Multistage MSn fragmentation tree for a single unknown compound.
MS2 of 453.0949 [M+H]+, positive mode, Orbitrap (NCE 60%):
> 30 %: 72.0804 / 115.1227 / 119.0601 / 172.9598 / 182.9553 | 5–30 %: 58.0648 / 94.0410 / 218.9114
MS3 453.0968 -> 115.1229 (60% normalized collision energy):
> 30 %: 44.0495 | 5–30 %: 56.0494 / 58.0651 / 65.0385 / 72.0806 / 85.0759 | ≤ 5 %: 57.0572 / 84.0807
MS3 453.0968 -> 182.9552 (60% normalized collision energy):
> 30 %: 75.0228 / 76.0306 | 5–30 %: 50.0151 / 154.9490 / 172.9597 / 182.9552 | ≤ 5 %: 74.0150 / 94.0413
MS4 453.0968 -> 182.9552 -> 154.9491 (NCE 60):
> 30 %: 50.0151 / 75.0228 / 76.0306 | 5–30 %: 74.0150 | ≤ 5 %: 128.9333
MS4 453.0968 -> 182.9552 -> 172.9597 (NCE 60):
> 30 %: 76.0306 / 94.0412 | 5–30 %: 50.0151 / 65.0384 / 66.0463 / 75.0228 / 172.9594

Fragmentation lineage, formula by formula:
C19H26BrN4O2S+ -(C13H11BrN2O2S)-> C6H15N2+
What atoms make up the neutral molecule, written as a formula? C19H25BrN4O2S. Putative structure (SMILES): CCN1CCN(C(CNS(=O)(=O)c2ccc(Br)cc2)c2cccnc2)CC1.
